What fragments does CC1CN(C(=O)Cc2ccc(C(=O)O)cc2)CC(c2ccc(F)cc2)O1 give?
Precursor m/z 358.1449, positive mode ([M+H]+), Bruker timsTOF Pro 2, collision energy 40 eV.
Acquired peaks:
High, > 30 %: m/z 135.044 [C8H7O2+] / 178.103 [C11H13FN+]
Mid, 5–30 %: m/z 103.055 [C8H7+] / 107.050 [C7H7O+] / 109.045 [C7H6F+] / 123.061 [C8H8F+] / 136.054 / 146.053 [C10H7F+] / 148.056 [C9H7FN+] / 161.076 [C11H10F+] / 196.114 [C11H15FNO+]
Low, ≤ 5 %: m/z 77.039 / 137.063 / 138.071 [C8H9FN+] / 149.063 [C9H8FN+] / 149.077 [C10H10F+] / 150.072 [C9H9FN+]
CCS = 193.1
